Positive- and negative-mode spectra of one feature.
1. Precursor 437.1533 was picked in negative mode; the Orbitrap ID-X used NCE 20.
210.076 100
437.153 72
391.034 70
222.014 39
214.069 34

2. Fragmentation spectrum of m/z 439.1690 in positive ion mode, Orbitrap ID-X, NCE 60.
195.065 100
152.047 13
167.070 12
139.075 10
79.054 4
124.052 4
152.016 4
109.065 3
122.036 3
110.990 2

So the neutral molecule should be 438.1606 from 437.1533 as [M-H]-, 438.1617 from 439.1690 as [M+H]+.
Q: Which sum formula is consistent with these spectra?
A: C24H26N2O4S
Q: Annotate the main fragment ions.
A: from the [M-H]- precursor, 214.069 C13H12NS-; 210.076 C10H12NO4-
Q: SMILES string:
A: COc1cc(C(=O)NCC(c2cccs2)N2CCc3ccccc32)cc(OC)c1OC
